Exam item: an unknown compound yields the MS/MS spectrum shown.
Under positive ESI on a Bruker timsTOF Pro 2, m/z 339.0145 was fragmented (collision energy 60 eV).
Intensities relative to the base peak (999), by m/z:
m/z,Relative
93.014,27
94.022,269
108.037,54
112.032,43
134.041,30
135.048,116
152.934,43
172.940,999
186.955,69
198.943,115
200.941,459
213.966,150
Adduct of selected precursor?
[M+H]+
Computed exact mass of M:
338.0066
Precursor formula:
C14H13BrFN2O2+
Major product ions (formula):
213.966 C8H6BrFN+, 198.943 C7H3BrFN+, 172.940 C6H3BrF+, 135.048 C8H6FN+, 94.022 C6H3F+
What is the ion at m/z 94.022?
C6H3F+
Q: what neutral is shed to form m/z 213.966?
C6H7NO2
Suggest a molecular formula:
C14H12BrFN2O2
State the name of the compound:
2-bromo-5-fluoro-N-(3-methoxypyridin-2-yl)-N-methylbenzamide
Candidate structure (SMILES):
COc1cccnc1N(C)C(=O)c1cc(F)ccc1Br
